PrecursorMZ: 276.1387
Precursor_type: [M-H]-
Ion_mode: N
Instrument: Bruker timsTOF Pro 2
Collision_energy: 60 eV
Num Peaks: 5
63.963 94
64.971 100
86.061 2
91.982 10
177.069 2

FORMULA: C11H23N3O3S
SMILES: CCCNC(=O)CNS(=O)(=O)N1CCCCC1C
